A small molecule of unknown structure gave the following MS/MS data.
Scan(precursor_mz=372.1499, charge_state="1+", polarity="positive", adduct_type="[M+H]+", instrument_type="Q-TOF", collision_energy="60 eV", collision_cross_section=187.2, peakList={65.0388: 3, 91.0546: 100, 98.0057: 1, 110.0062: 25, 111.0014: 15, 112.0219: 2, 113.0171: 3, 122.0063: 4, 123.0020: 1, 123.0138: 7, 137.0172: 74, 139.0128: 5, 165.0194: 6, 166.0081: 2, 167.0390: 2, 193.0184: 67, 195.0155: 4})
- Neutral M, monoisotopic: 371.1416
- Ion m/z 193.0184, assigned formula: C7H5N4OS+
- Are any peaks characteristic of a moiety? 91.0546 = benzyl/tropylium
- Chemical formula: C18H21N5O2S
- Groups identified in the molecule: alcohol; urea; benzene ring; pyrazole; thiazole
- Predicted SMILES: c1cccc(CN(CC(O)CC)C(=O)Nc2c[nH]nc2-c2nccs2)c1
